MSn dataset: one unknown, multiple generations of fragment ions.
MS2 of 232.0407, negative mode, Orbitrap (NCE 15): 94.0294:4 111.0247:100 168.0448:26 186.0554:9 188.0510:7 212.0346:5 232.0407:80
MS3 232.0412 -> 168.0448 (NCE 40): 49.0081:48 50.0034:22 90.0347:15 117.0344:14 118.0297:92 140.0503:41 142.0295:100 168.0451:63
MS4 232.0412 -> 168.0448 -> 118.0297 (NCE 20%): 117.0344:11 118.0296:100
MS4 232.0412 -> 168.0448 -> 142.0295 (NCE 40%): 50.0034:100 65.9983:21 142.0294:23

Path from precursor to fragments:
C12H7FNO3- -(CHFO2)-> C11H6NO- -(C4H2)-> C7H4NO-
C12H7FNO3- -(CHFO2)-> C11H6NO- -(C2H2)-> C9H4NO-
Q: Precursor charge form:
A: [M-H]-
Q: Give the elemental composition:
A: C12H8FNO3
Q: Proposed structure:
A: c1(Oc2ccccc2F)cc(C(=O)O)ccn1
